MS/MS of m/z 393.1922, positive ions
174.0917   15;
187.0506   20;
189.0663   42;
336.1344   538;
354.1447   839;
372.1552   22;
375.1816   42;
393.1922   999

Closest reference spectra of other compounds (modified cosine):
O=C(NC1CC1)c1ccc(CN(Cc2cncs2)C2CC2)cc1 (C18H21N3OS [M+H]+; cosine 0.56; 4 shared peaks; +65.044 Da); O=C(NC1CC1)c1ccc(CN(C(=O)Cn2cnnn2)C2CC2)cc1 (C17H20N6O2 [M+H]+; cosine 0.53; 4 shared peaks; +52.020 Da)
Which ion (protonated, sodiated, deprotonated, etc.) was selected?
[M+H]+
State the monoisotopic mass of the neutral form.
392.1848
Which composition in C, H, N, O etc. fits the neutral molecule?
C22H24N4O3
What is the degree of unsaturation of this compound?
13
What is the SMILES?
CN(Cc1ccc(C(=O)NC2CC2)cc1)C(=O)c1cccc(N2CCNC2=O)c1
Which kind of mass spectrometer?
Orbitrap ID-X
Energy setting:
15% (normalized)
